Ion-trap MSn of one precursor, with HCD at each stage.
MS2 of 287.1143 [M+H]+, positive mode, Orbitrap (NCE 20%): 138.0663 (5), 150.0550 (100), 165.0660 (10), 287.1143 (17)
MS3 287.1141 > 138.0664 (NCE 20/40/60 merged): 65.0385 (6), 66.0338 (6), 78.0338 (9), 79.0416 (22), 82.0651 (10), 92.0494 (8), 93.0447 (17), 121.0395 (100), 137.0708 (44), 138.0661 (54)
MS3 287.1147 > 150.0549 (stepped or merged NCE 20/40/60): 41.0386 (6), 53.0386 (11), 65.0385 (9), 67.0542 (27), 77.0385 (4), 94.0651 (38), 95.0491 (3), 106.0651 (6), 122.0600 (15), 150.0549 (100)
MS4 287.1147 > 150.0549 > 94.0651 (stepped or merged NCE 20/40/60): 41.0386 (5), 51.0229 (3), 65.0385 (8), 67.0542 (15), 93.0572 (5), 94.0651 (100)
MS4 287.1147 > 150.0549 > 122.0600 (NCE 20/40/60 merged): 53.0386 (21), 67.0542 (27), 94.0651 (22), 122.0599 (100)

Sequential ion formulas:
C14H15N4O3+ -(C8H7NO2)-> C6H8N3O+
C14H15N4O3+ -(C6H7N3O)-> C8H8NO2+ -(C2O2)-> C6H8N+
C14H15N4O3+ -(C6H7N3O)-> C8H8NO2+ -(CO)-> C7H8NO+
Question: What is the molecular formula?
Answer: C14H14N4O3
Question: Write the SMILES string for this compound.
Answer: Cc1ncc(CO)c(C=NNC(=O)c2ccncc2)c1O
Question: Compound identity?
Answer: Pyridoxal isonicotinoyl hydrazone
